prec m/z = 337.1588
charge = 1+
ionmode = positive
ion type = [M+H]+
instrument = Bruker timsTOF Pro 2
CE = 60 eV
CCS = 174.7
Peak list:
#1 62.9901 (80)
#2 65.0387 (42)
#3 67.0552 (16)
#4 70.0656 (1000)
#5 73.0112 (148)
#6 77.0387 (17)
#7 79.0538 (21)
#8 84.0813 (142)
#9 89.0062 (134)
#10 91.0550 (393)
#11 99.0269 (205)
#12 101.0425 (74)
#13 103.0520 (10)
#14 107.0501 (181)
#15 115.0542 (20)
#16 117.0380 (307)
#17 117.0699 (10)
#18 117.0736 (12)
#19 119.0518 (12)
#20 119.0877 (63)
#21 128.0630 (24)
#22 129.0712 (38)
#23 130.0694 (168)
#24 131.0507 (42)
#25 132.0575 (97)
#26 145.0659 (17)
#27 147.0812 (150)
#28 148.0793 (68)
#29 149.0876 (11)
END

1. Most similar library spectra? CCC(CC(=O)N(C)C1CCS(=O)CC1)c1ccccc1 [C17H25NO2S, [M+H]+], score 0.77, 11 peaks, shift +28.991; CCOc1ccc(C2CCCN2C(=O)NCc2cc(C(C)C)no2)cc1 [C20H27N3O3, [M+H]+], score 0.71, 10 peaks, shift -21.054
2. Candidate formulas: C10H24N8OS2 (+0.2 ppm), C17H24N2O3S (+2.3 ppm), C15H26FO5P (+4.0 ppm), C12H25ClN6OS (+4.8 ppm), C9H21ClN10O2 (-6.6 ppm); 51 CHNOPSFCl formulas within 10 ppm
3. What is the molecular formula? C17H24N2O3S
4. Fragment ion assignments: 147.0812 C10H11O+, 130.0694 C6H12NS+, 117.0380 C5H9OS+, 107.0501 C7H7O+, 99.0269 C5H7S+, 91.0550 C7H7+, 73.0112 C3H5S+, 70.0656 C4H8N+
5. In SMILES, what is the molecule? C1CC(N(C)C(=O)NCC2CCOc3ccccc32)CCS1=O
